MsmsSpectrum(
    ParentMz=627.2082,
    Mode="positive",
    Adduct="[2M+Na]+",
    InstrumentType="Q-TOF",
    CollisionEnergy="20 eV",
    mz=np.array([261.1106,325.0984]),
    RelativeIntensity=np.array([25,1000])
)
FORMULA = C16H18N2O2S
FRAGMENTS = 325.0984 C16H18N2NaO2S+
